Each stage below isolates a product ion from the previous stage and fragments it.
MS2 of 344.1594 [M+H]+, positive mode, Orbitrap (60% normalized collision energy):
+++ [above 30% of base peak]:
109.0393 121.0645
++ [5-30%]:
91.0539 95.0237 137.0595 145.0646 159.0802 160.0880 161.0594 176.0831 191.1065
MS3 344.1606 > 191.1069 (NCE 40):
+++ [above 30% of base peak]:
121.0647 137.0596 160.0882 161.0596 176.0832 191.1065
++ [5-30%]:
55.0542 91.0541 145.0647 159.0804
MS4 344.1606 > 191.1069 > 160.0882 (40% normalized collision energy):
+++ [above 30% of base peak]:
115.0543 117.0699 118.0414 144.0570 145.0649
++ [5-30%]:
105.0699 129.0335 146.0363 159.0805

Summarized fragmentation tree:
C18H22N3O4+ -(C6H7N3O2)-> C12H15O2+ -(CH3O)-> C11H12O+
Which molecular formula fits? C18H21N3O4. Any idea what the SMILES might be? COc1ccc(OC)c(C2CCCN2C(=O)c2ccnc(OC)n2)c1.
